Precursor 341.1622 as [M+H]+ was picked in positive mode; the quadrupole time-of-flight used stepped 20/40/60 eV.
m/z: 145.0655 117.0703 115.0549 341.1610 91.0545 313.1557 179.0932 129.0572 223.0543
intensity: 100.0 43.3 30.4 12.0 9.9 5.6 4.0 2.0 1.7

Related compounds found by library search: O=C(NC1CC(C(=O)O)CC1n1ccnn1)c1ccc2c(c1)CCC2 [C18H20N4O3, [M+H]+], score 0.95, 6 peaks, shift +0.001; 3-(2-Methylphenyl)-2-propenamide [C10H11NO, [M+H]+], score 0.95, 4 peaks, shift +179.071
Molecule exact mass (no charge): 340.1535
Empirical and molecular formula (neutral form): C18H20N4O3
What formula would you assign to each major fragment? 179.0932 C8H11N4O+; 145.0655 C10H9O+; 117.0703 C9H9+; 115.0549 C9H7+; 91.0545 C7H7+
Indicative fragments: 91.0545 = benzyl/tropylium
Molecular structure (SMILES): O=C(NC1CC(C(=O)O)CC1n1ccnn1)c1cccc2c1CCC2
